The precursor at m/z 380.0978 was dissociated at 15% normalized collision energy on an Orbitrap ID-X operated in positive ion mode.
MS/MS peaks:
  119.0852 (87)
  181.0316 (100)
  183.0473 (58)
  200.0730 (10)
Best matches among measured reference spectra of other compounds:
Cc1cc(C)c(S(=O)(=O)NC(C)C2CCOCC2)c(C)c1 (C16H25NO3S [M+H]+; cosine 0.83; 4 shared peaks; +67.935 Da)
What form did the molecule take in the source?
[M+H]+
Write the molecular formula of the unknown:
C18H21NO4S2
Major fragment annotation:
200.0730 C9H14NO2S+, 183.0473 C9H11O2S+, 181.0316 C9H9O2S+, 119.0852 C9H11+
Tentative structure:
Cc1ccc(CCS(=O)(=O)NC2CS(=O)(=O)Cc3ccccc32)cc1
